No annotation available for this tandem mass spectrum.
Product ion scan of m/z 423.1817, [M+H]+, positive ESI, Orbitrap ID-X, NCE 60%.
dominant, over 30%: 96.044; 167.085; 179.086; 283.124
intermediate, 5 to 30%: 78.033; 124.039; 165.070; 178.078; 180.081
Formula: C26H22N4O2
Smiles: O=C(NC(c1ccccc1)C(NC(=O)c1ccccn1)c1ccccc1)c1ccccn1
